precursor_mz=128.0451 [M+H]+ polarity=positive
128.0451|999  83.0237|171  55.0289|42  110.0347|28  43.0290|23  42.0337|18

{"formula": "C4H5N3O2", "rdbe": "4", "smiles": "Cn1cnc(C(=O)O)n1", "instrument": "Orbitrap ID-X, MSn scans merged into one pseudo-MS2", "collision_energy": "NCE 20/40/60 merged"}
